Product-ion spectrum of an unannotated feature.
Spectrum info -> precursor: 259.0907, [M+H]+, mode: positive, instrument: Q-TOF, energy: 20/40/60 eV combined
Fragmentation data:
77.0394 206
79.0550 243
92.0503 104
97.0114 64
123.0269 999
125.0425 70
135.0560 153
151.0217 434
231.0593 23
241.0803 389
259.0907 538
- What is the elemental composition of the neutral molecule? C14H14N2OS
- Proposed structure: Cc1ccnc(NC(=O)c2sccc2C2CC2)c1
